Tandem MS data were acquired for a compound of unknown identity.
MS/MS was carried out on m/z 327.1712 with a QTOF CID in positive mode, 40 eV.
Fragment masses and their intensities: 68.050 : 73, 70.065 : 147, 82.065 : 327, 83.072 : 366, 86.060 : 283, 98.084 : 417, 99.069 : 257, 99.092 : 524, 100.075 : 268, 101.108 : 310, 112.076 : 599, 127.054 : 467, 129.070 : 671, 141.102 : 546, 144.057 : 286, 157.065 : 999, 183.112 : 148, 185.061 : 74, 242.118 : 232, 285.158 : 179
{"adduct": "[M+H]+", "precursor_ion": "C19H23N2O3+", "fragments": "157.065 C11H9O+; 141.102 C7H13N2O+; 129.070 C10H9+; 112.076 C6H10NO+; 99.092 C5H11N2+", "formula": "C19H22N2O3", "rdbe": "10", "smiles": "CC(=O)N1CCCN(C(=O)COc2ccc3ccccc3c2)CC1"}
